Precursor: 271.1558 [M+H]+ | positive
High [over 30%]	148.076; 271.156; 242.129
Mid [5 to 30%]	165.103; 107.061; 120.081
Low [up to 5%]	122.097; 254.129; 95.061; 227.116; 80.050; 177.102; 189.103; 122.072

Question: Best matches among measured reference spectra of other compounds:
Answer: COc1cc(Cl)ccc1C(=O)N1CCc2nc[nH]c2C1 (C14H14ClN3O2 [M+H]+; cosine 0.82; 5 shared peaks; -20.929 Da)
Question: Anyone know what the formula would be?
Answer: C15H18N4O
Question: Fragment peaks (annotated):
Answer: 242.129 C14H16N3O+; 165.103 C9H13N2O+; 148.076 C9H10NO+
Question: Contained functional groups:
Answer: amide; aniline nitrogen; benzene ring; imidazole
Question: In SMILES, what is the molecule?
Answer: CN(C)c1cccc(C(=O)N2CCc3nc[nH]c3C2)c1
Question: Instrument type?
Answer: Bruker timsTOF Pro 2
Question: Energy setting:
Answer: 20 eV
Question: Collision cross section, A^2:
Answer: 173.9
